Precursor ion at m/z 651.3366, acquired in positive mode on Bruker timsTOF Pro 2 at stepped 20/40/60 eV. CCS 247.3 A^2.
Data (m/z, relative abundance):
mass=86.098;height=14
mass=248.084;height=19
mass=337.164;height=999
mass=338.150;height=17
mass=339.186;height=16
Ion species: [2M+Na]+
What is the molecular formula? C17H22N4O2
Best-matching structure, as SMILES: COC(C)(C)C(=O)N1CCN(c2nncc3ccccc23)CC1
